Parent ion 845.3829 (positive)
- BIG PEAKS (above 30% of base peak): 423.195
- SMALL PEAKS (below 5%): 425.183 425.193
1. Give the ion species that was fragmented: [2M+H]+
2. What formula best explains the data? C21H30N2O5S
3. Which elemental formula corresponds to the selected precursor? C42H61N4O10S2+
4. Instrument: Bruker timsTOF Pro 2
5. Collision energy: 20 eV
6. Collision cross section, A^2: 288.5
